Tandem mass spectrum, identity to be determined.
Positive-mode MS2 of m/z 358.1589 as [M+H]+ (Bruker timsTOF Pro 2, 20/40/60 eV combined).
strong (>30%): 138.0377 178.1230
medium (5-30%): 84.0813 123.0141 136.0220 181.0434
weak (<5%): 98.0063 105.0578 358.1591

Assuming [M+H]+, what neutral mass results? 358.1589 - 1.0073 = 357.1516 Da.
Got 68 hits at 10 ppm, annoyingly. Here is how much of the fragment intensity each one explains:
C19H23N3O2S +1.5 ppm, 100%
C16H24FN3O3S -1.7 ppm, 100%
C17H28NO3PS -3.2 ppm, 88%
C18H28ClNO2S -3.7 ppm, 88%
C12H20FN9OS +5.8 ppm, 100%
Tied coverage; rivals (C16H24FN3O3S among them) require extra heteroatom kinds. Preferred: C19H23N3O2S, +1.5 ppm, RDBE 10.
Product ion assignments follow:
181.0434 C8H9N2OS+, loss of C11H15NO
178.1230 C11H16NO+, loss of C8H8N2OS
138.0377 C7H8NS+, loss of C12H16N2O2
136.0220 C7H6NS+, loss of C12H18N2O2
123.0141 C6H5NS+, loss of C13H19N2O2
98.0063 C4H4NS+, loss of C15H20N2O2
84.0813 C5H10N+, loss of C14H14N2O2S; tetrahydropyridinium (piperidine type)
Annotation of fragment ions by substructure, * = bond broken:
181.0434 *C(=O)NC(c1nccs1)C1CC1
178.1230 *N1CCC(Oc2ccccc2)CC1
138.0377 *C(c1nccs1)C1CC1
136.0220 *C(c1nccs1)C1CC1
The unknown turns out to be N-[cyclopropyl(1,3-thiazol-2-yl)methyl]-4-phenoxypiperidine-1-carboxamide; its formula is C19H23N3O2S and its SMILES is O(c1ccccc1)C1CCN(C(=O)NC(c2nccs2)C2CC2)CC1.
